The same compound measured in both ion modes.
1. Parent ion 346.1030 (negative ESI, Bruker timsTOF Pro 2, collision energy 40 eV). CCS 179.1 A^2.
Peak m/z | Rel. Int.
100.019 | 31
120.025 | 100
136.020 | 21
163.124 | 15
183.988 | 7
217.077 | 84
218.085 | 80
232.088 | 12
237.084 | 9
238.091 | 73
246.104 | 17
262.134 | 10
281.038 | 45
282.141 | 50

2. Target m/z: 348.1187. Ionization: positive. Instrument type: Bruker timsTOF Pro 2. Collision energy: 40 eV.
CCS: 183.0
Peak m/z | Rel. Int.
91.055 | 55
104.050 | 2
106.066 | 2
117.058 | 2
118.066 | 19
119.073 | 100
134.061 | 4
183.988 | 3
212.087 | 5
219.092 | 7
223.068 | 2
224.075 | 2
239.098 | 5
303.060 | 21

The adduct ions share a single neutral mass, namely 347.1103 from 346.1030 as [M-H]-, 347.1114 from 348.1187 as [M+H]+.
{"formula": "C17H18FN3O2S", "fragments": "from the [M+H]+ precursor, 303.060 C15H12FN2O2S+, 119.073 C8H9N+, 118.066 C8H8N+, 91.055 C7H7+", "smiles": "Cc1ccc(CN(C)C)cc1NS(=O)(=O)c1ccc(C#N)cc1F"}
